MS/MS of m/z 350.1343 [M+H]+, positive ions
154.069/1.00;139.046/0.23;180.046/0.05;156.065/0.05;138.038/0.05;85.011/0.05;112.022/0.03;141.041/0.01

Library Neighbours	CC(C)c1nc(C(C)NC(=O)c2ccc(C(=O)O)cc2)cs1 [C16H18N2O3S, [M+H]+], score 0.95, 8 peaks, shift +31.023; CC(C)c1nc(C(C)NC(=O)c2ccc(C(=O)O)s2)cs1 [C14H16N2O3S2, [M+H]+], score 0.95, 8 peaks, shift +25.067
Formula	C17H20FN3O2S
Groups	amide, benzene ring, thiazole, aryl fluoride
Smiles	CC(=O)Nc1ccc(F)c(C(=O)NC(C)c2csc(C(C)C)n2)c1
Instrument	Bruker timsTOF Pro 2
Collision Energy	40 eV
Ccs	183.2
